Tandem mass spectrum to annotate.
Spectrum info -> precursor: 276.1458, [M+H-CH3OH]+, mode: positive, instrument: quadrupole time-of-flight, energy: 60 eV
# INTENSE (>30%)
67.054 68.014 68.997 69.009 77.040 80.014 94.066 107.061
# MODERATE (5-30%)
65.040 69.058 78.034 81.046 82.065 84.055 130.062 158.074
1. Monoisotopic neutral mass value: 307.1644
2. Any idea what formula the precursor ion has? C13H18N5O2+
3. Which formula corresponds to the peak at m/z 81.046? C4H5N2+
4. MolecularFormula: C14H21N5O3
5. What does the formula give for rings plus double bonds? 7
6. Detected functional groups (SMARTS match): alcohol; methoxy
7. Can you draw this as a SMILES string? CCC(O)Cn1cc(-c2nc(C3(OC)CCCC3)no2)nn1
8. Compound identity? 1-{4-[3-(1-methoxycyclopentyl)-1,2,4-oxadiazol-5-yl]-1H-1,2,3-triazol-1-yl}butan-2-ol
